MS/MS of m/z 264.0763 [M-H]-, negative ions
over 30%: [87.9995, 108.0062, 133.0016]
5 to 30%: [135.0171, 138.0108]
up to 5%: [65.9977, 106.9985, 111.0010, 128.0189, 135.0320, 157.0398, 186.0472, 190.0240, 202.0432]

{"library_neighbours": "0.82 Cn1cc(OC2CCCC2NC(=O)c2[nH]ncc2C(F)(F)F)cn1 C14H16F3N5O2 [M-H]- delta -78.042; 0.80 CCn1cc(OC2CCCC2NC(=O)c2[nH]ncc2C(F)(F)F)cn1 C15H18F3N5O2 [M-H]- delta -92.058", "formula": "C10H11F4N3O", "smiles": "FC(F)(F)c1cn[nH]c1C(=O)N1CCC(F)CC1", "instrument": "Bruker timsTOF Pro 2", "collision_energy": "60 eV", "ccs": "161.8"}
